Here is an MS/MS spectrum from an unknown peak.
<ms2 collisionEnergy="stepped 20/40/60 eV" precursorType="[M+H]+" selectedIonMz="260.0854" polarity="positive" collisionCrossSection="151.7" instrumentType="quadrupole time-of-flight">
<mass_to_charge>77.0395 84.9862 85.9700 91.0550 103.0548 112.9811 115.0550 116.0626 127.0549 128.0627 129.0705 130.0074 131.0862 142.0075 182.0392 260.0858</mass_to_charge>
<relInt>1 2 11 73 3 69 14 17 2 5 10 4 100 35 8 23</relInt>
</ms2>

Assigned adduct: [M+H]+. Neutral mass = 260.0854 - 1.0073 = 259.0781 Da.
10 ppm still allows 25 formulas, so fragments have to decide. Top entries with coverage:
C5H15ClFN7S -0.4 ppm, 94%
C13H13N3OS +0.7 ppm, 100%
C11H15FNO3P +3.0 ppm, 96%
C10H14FN3O2S -3.7 ppm, 100%
Parsimony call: C13H13N3OS (+0.7 ppm, RDBE 9) beats C10H14FN3O2S, which covers the fragments equally but needs more heteroatom kinds.
Main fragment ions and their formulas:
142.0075 C4H4N3OS+, loss of C9H10
131.0862 C10H11+, loss of C3H3N3OS
129.0705 C10H9+, loss of C3H5N3OS
116.0626 C9H8+, loss of C4H6N3OS
115.0550 C9H7+, loss of C4H7N3OS
112.9811 C3HN2OS+, loss of C10H13N
91.0550 C7H7+, loss of C6H7N3OS; benzyl/tropylium
Which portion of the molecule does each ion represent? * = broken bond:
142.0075 *CN(*)C(=O)c1cnsn1
131.0862 *CCCC(*)c1ccccc1
129.0705 *CCCC(*)c1ccccc1
116.0626 *CCC(*)c1ccccc1
Solution: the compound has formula C13H13N3OS and SMILES O=C(c1cnsn1)N1CCCC1c1ccccc1.
